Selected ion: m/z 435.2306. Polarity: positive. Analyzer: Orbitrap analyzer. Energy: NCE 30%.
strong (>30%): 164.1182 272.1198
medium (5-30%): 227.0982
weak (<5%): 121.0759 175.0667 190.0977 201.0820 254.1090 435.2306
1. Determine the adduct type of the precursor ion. [M+H]+
2. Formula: C24H27FN6O
3. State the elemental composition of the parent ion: C24H28FN6O+
4. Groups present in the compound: amide; secondary amine; benzene ring; pyridine; piperidine; piperazine; pyrazole
5. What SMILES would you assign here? O=C(c1cnn(-c2cccc(F)c2)c1C1CCNCC1)N1CCN(c2ccccn2)CC1
6. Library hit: 1-[1-(3-FLUOROPHENYL)-5-(PIPERIDIN-4-YL)-1H-PYRAZOLE-4-CARBONYL]-4-(PYRIDIN-2-YL)PIPERAZINE
